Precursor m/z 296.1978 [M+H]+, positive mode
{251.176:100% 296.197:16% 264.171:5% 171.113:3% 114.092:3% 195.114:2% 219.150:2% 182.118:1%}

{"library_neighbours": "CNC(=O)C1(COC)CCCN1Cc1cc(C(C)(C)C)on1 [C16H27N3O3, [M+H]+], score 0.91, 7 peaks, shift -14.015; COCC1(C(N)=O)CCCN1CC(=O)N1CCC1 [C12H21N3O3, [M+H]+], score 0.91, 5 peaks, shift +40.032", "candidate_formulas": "C8H25N9OS (+0.8 ppm), C15H25N3O3 (+3.2 ppm), C10H26ClN7O (+6.1 ppm); 14 CHNOPSFCl formulas within 10 ppm", "formula": "C15H25N3O3", "precursor_ion": "C15H26N3O3+", "smiles": "C(OC)C1(C(N)=O)CCCN1Cc1cc(C(C)(C)C)on1", "instrument": "Bruker timsTOF Pro 2", "collision_energy": "20 eV"}
